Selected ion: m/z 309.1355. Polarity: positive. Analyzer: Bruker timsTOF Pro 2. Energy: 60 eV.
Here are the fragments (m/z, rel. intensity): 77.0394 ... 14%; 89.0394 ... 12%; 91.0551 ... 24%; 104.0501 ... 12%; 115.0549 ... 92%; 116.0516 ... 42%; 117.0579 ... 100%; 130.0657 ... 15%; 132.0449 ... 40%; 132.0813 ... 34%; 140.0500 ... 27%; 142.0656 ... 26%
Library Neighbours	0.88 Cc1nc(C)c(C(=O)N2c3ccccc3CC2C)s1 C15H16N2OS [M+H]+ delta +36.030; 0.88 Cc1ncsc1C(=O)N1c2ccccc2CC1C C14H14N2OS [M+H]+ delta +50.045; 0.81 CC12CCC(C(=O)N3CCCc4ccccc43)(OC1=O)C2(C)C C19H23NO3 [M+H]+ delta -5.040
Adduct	[M+H]+
Candidate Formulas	C10H21F4N2O2P (+1.8 ppm), C17H16N4O2 (+2.9 ppm), C11H18F2N4O4 (-4.5 ppm), C16H20O6 (+7.3 ppm); 35 CHNOPSFCl formulas within 10 ppm
Formula	C17H16N4O2
Fragments	142.0656 C10H8N+; 140.0500 C10H6N+; 132.0813 C9H10N+; 132.0449 C8H6NO+; 117.0579 C8H7N+; 116.0516 C8H6N+; 115.0549 C9H7+; 91.0551 C7H7+
Smiles	CC1Cc2ccccc2N1C(=O)c1cc(Cn2cccn2)on1
Name	2-methyl-1-{5-[(1H-pyrazol-1-yl)methyl]-1,2-oxazole-3-carbonyl}-2,3-dihydro-1H-indole
